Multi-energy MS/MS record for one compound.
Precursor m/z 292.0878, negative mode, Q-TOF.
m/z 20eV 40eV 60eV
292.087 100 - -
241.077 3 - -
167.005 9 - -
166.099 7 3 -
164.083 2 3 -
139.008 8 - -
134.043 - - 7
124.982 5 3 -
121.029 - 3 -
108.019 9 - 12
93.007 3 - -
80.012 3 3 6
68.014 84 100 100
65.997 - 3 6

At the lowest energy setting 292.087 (C12H14N5O2S-) is the base peak; at the highest, 68.014 (C3H2NO-) is.
Adduct	[M-H]-
Fragments	68.014 C3H2NO-
Formula	C12H15N5O2S
Smiles	CC(C)N1CC(Nc2nnc(-c3ccon3)s2)CC1=O
Name	4-{[5-(1,2-oxazol-3-yl)-1,3,4-thiadiazol-2-yl]amino}-1-(propan-2-yl)pyrrolidin-2-one
